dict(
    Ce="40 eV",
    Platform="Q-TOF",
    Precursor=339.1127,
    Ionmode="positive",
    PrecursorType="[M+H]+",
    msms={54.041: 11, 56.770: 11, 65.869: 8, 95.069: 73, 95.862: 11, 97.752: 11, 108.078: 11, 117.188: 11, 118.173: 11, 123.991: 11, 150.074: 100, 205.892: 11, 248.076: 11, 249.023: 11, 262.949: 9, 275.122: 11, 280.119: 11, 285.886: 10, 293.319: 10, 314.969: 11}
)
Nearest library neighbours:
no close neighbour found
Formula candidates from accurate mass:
C14H24ClFN2S2 (+0.2 ppm), C14H18N4O4S (+1.6 ppm), C12H20F5O3P (-4.7 ppm); 82 CHNOPSFCl formulas within 10 ppm
Assigned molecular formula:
C14H18N4O4S
Structure, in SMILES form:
CC(C)(c1nnn(Cc2cccc3c2OCCO3)n1)S(C)(=O)=O
